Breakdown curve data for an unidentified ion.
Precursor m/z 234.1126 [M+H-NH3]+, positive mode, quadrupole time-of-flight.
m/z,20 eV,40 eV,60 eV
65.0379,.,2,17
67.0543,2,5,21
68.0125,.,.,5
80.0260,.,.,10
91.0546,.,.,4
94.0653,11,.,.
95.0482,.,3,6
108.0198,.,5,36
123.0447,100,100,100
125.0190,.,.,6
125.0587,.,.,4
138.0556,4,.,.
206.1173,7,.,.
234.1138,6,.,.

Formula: C13H18N2O3
Smiles: CCc1ccc(C(=O)N2CCCC(C(N)=O)C2)o1
